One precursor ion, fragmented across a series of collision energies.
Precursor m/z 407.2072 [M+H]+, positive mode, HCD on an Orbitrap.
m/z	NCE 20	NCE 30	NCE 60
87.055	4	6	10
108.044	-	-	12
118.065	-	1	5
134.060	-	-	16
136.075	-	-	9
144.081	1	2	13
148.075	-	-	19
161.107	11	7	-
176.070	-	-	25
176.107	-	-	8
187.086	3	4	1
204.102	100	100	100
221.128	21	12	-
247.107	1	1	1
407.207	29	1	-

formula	C23H26N4O3
smiles	CCOc1ccc(N2CC(NC(=O)NCCn3ccc4ccccc43)CC2=O)cc1
